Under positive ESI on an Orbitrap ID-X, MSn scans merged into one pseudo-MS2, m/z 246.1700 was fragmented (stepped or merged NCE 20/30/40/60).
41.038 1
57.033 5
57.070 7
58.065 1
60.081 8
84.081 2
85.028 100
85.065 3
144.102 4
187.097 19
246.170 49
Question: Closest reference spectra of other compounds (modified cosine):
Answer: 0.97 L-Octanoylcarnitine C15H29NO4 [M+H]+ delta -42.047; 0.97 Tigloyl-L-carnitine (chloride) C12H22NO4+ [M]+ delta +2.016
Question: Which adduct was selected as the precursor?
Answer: [M]+
Question: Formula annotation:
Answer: C12H24NO4+
Question: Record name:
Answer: isovaleryl-l-carnitine
Question: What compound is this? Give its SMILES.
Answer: CC(C)CC(=O)OC(CC(=O)O)C[N+](C)(C)C
Question: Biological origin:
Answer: Panax ginseng
